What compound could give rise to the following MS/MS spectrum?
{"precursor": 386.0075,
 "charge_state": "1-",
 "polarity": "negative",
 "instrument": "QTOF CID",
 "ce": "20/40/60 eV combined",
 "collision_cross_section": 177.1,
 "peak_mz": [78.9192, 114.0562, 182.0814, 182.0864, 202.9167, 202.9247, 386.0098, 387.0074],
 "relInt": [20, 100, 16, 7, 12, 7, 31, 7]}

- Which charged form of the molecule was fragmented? [M-H]-
- Composition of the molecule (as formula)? C15H18BrNO4S
- Moieties: carboxylic acid; amide; benzene ring; pyrrolidine; aryl bromide
- Structural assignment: O=C(O)C1CCCN1C(=O)CCCS(=O)c1ccc(Br)cc1
- Identified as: (2R)-1-[4-(4-bromobenzenesulfinyl)butanoyl]pyrrolidine-2-carboxylic acid
